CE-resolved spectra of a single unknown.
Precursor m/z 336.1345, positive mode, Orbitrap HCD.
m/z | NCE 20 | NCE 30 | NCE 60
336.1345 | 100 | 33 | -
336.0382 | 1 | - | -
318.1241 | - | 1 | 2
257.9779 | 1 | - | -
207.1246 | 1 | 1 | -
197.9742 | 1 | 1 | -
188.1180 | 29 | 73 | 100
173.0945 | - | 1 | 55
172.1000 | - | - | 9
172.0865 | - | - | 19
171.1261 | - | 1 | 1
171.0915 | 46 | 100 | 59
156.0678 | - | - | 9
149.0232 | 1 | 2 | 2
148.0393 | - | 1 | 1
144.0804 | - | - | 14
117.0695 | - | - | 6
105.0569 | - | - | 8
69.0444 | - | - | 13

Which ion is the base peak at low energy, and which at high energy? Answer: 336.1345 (C19H18N3O3+) and 188.1180 (C11H14N3+), respectively.
Adduct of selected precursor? [M+H]+
Formula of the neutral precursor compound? C19H17N3O3
SMILES: CC(NC(=O)c1ccccc1C(=O)O)c1ccc(-n2ccnc2)cc1
